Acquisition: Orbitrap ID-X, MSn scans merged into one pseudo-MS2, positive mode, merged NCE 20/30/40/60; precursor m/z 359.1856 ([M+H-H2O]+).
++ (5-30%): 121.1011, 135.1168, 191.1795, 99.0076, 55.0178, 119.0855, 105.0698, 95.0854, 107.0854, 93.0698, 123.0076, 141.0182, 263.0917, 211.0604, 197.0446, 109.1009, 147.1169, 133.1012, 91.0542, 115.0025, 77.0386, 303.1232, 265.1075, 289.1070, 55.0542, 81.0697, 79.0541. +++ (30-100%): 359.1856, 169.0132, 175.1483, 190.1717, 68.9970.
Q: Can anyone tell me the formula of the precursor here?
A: C21H27O5+
Q: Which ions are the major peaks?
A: 191.1795 C14H23+; 190.1717 C14H22+; 175.1483 C13H19+; 169.0132 C7H5O5+; 135.1168 C10H15+; 121.1011 C9H13+; 119.0855 C9H11+; 55.0178 C3H3O+
Q: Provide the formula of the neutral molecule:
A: C21H28O6
Q: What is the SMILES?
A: CC12CCC3C(C)(C)C(O)CCC3(C)C1Cc1c(oc(C(=O)O)cc1=O)O2
